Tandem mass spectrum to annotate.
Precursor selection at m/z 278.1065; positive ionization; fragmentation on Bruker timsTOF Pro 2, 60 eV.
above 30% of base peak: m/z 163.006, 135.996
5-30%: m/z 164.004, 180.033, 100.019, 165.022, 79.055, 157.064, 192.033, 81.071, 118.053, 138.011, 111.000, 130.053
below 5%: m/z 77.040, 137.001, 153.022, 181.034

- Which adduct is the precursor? [M+H]+
- Computed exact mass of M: 277.0982
- Annotated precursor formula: C14H17ClN3O+
- What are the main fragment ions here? 180.033 C8H7ClN3+; 165.022 C8H6ClN2+; 163.006 C8H4ClN2+
- What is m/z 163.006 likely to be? C8H4ClN2+
- Single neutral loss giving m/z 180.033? C6H10O
- Key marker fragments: 77.040 = phenyl
- Neutral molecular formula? C14H16ClN3O
- rdbe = 8
- Which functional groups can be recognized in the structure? benzene ring, pyrimidine, aryl chloride
- Structural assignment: c1cc2c(NC3CCCOCC3)ncnc2cc1Cl
